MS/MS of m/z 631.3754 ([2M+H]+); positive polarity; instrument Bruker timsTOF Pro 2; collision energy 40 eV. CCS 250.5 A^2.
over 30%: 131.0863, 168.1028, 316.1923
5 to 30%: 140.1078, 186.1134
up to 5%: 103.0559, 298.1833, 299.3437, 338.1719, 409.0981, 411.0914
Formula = C19H25NO3
Smiles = Cc1ccc2c(c1)C(NC(=O)CC1CCC(C(=O)O)CC1)CC2
